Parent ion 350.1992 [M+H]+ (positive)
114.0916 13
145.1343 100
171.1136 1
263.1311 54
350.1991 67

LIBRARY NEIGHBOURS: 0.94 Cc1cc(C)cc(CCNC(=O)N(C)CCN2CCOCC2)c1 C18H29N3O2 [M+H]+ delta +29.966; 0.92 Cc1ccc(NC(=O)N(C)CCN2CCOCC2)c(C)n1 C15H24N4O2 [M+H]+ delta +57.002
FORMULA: C17H24FN5O2
PRECURSOR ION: C17H25FN5O2+
SMILES: O1CCN(CCN(C)C(=O)NCCNc2cccc(F)c2C#N)CC1
NAME: 1-{2-[(2-cyano-3-fluorophenyl)amino]ethyl}-3-methyl-3-[2-(morpholin-4-yl)ethyl]urea
INSTRUMENT: Bruker timsTOF Pro 2
COLLISION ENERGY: 20 eV
CCS: 178.7
